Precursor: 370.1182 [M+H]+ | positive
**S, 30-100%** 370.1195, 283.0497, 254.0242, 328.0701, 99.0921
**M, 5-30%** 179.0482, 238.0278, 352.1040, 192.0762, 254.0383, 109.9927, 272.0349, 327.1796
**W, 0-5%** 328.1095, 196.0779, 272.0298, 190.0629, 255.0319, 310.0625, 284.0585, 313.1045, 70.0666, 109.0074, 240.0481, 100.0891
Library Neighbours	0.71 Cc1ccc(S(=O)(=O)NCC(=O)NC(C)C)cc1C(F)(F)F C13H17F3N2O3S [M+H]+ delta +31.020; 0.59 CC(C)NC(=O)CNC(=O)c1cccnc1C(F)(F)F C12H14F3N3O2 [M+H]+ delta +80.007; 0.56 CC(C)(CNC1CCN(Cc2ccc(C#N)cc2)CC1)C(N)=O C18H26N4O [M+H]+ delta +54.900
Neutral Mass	369.1107
Formula	C14H19N5O5S
Fragments	328.0701 C11H14N5O5S+; 179.0482 C5H11N2O3S+; 99.0921 C5H11N2+
Smiles	CC(C)NC(=O)CNS(=O)(=O)c1cnc2c(c1)c(=O)n(C)c(=O)n2C
Instrument	Bruker timsTOF Pro 2
Collision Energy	20 eV
Ccs	191.9
